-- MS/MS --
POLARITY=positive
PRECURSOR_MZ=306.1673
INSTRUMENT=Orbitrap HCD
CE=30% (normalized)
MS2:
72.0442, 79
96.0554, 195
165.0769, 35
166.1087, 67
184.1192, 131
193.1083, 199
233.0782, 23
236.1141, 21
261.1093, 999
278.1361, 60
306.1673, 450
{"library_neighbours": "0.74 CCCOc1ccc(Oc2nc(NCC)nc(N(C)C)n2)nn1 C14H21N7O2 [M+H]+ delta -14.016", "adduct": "[M+H]+", "candidate_formulas": "C13H19N7O2 (0.0 ppm), C18H21F2NO (+3.0 ppm), C18H24FNS (-4.3 ppm); 11 CHNOPSFCl formulas within 5 ppm", "formula": "C13H19N7O2", "precursor_ion": "C13H20N7O2+", "name": "N-{4-(dimethylamino)-6-[(6-ethoxy-3-pyridazinyl)oxy]-1,3,5-triazin-2-yl}-N,N-dimethylamine", "smiles": "CCOc1ccc(Oc2nc(N(C)C)nc(N(C)C)n2)nn1"}
